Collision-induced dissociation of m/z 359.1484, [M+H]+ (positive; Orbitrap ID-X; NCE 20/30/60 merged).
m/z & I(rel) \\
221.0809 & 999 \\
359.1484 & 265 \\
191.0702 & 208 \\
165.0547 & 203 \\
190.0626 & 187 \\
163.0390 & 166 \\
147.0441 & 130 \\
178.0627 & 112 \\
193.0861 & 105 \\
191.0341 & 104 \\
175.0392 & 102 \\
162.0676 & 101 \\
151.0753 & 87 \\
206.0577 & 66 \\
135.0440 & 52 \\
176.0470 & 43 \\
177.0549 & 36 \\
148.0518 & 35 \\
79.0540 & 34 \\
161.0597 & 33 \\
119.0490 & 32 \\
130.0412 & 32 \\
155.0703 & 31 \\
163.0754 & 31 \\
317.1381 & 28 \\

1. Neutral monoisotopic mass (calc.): 358.1416
2. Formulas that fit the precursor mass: C18H24F2O3S (-0.8 ppm), C20H22O6 (-1.4 ppm), C18H22ClF3N2 (-3.5 ppm), C13H28ClN2O5P (-3.7 ppm); 41 CHNOPSFCl formulas within 5 ppm
3. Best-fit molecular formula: C20H22O6
4. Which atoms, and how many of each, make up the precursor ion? C20H23O6+
5. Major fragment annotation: 221.0809 C12H13O4+, 191.0702 C11H11O3+, 165.0547 C9H9O3+
6. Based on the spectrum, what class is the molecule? Linear 1,3-diarylpropanoids / Chalcones and dihydrochalcones
7. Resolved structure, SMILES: c1cc(C(=O)C=Cc2cc(OC)c(OC)c(OC)c2)cc(OC)c1OC
8. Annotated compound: MD2-IN-1
